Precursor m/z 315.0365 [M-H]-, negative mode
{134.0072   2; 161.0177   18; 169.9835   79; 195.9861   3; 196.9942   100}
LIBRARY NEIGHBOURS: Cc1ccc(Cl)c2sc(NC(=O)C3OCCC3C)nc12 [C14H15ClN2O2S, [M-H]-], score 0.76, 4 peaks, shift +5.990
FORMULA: C16H13ClN2OS
GROUPS: amide; benzene ring; thiazole; aryl chloride
SMILES: Cc1cc2sc(NC(=O)Cc3ccccc3)nc2cc1Cl
INSTRUMENT: Orbitrap ID-X
COLLISION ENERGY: NCE 60
